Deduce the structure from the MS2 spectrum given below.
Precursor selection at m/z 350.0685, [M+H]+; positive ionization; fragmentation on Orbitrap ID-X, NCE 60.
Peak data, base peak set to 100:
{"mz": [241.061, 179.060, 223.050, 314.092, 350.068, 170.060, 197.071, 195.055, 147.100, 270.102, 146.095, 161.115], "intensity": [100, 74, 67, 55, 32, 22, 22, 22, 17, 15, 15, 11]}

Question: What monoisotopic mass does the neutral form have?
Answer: 349.0618
Question: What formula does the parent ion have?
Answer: C19H13ClN3O2+
Question: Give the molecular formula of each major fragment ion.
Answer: 314.092 C19H12N3O2+, 223.050 C13H7N2O2+, 197.071 C12H9N2O+, 195.055 C12H7N2O+, 179.060 C12H7N2+
Question: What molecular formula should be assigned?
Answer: C19H12ClN3O2
Question: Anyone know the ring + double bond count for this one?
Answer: 15
Question: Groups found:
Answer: carboxylic acid; aniline nitrogen; benzene ring; pyridine; aryl chloride
Question: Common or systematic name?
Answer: Silmitasertib
Question: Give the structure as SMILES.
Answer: n1c(Nc2cccc(Cl)c2)c2ccncc2c2ccc(C(=O)O)cc12
